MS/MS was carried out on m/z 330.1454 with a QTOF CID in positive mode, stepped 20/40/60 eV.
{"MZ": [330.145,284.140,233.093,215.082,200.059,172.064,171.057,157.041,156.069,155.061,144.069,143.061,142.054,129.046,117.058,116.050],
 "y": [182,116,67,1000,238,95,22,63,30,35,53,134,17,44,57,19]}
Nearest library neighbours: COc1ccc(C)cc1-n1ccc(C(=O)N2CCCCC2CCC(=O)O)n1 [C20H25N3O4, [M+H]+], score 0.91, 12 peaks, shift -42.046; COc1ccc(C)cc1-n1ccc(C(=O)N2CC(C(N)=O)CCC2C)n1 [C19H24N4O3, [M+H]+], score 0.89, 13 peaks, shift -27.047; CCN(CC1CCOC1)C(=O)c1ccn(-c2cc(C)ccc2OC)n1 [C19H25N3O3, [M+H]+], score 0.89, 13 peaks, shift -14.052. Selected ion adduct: [M+H]+. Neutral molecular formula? C17H19N3O4. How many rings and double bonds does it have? 10. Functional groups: carboxylic acid; amide; methoxy; benzene ring; pyrrolidine; pyrazole. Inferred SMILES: COc1ccc(C)cc1-n1ccc(C(=O)N2CCCC2C(=O)O)n1.
